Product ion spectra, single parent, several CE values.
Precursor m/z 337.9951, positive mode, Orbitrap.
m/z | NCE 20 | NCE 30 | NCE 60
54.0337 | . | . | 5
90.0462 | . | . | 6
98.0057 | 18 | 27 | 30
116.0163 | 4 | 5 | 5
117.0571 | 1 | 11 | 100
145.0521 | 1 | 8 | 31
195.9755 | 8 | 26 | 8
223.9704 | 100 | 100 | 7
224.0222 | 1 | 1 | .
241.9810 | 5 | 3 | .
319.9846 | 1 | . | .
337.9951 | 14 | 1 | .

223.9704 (C9H7BrNO+) rules the low-energy spectrum, and 117.0571 (C8H7N+) rules the high-energy one.
1. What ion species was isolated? [M+H]+
2. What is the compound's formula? C13H12BrN3OS
3. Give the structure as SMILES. O=C(NCc1nccs1)c1cc(Br)cnc1C1CC1
